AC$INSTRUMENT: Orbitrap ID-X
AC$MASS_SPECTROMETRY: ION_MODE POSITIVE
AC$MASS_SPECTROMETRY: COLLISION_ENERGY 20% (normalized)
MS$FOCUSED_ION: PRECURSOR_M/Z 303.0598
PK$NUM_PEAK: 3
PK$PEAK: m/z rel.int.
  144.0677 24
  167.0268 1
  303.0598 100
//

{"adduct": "[M+H]+", "formula": "C15H11FN2O2S", "fragments": "144.0677 C9H8N2+", "name": "4-FLUORO-N-(QUINOLIN-3-YL)BENZENESULFONAMIDE", "smiles": "O=S(=O)(Nc1cnc2ccccc2c1)c1ccc(F)cc1"}
